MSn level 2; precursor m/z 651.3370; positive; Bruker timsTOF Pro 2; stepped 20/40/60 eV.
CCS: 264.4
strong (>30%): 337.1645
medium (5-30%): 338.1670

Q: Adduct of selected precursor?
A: [2M+Na]+
Q: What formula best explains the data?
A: C17H22N4O2
Q: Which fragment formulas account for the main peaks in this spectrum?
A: 337.1645 C17H22N4NaO2+
